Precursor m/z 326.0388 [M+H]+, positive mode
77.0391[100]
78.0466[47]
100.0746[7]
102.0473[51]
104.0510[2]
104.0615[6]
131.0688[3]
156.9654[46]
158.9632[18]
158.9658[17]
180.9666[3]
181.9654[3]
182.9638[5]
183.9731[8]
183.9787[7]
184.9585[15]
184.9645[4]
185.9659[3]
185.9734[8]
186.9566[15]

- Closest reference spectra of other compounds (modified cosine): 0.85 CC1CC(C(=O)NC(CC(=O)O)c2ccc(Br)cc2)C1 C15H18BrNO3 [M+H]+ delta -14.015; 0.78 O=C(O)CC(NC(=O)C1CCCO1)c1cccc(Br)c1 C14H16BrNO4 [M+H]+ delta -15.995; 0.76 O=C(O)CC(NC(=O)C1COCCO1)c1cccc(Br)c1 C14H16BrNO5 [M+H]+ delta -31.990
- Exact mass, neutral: 325.0314
- Formula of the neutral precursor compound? C14H16BrNO3
- Functional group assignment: carboxylic acid; amide; benzene ring; aryl bromide
- Any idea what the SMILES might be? C=CCCC(=O)NC(CC(=O)O)c1ccc(Br)cc1
- Proposed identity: 3-(4-bromophenyl)-3-(pent-4-enamido)propanoic acid
- MS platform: Bruker timsTOF Pro 2
- CE: 60 eV
- CCS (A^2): 166.4
